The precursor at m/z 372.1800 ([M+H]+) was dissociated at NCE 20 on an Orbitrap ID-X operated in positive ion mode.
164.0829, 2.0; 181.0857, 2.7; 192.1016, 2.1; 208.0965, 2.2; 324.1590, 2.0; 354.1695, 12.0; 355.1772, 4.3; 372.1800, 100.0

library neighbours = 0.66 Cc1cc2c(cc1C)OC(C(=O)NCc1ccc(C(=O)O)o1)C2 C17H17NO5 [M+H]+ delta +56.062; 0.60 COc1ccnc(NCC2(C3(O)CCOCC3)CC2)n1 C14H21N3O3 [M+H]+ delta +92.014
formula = C21H25NO5
class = Alkaloids and derivatives > Protoberberine alkaloids and derivatives
groups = methoxy, benzene ring
smiles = COc1cc2c(cc1OC)C1Cc3ccc(OC)c(OC)c3C[N+]1([O-])CC2
name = Corynoxidine
